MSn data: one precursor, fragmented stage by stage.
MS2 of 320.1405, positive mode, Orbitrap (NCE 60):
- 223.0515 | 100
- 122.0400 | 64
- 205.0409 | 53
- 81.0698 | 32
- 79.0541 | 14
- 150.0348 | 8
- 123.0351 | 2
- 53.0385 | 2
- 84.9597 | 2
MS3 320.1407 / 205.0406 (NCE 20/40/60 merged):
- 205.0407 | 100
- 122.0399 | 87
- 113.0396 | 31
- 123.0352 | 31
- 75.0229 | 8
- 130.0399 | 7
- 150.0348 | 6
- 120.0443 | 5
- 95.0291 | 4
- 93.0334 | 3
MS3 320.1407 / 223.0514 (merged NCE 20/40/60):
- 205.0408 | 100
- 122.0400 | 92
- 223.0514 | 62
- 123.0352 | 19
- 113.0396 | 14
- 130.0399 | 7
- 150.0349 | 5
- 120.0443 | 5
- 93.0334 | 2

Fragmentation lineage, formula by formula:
C16H19FN3O3+, minus C6H13NO gives C10H6FN2O2+
Adduct	[M+H]+
Formula	C16H18FN3O3
Smiles	O=C(NC1CCC(O)CC1)c1nn(-c2ccccc2F)cc1O
